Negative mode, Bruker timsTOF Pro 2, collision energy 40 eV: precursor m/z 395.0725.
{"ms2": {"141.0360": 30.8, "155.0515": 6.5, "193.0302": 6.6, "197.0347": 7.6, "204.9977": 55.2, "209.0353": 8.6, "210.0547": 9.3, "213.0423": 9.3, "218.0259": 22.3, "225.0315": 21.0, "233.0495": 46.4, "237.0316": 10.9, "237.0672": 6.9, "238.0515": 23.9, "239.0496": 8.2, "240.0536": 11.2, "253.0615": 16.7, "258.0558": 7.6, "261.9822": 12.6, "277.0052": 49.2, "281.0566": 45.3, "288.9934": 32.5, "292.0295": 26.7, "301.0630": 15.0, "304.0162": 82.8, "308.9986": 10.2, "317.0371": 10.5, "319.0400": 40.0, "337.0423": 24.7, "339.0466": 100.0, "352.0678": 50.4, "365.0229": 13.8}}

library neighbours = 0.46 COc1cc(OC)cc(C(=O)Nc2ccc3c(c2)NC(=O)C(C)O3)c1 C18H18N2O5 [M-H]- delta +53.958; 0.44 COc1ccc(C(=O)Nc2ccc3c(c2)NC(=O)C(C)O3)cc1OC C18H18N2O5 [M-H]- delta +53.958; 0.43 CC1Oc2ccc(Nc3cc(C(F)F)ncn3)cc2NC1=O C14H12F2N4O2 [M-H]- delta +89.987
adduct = [M-H]-
neutral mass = 396.0791
formula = C17H17FN2O6S
neutral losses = CHNO (isocyanic acid) to 352.0678
rdbe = 10
groups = lactam; methoxy; aniline nitrogen; sulfonamide; benzene ring; aryl fluoride
smiles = COc1cc(F)c(S(=O)(=O)Nc2ccc3c(c2)NC(=O)C(C)O3)cc1OC
